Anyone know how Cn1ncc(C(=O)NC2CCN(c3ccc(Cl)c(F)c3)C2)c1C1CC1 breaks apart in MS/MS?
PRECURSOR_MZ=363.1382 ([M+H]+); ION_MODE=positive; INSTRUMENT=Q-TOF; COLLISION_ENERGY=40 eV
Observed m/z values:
mz: [121.077,149.072,94.066,80.050,105.045,106.053]
h: [999,741,74,39,36,24]
Ion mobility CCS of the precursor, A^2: 187.5
